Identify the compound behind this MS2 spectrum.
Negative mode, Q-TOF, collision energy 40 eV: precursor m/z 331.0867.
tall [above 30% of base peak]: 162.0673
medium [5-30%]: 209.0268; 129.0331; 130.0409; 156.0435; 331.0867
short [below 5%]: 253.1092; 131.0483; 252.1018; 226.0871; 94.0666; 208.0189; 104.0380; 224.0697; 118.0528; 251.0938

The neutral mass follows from [M-H]- as 331.0867 + 1.0073 = 332.0940 Da.
Taking C15H16N4O3S from the 81 candidates at 10 ppm (-1.0 ppm error, RDBE 10).
Fragment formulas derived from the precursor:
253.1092 C14H13N4O-, loss of CH2O2S
252.1018 C14H12N4O-, loss of CH3O2S
162.0673 C8H8N3O-, loss of C7H7NO2S
130.0409 C7H4N3-, loss of C8H11NO3S
The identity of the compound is CS(=O)(=O)Nc1cccc(-c2noc(C3(C#N)CCCC3)n2)c1, formula C15H16N4O3S.
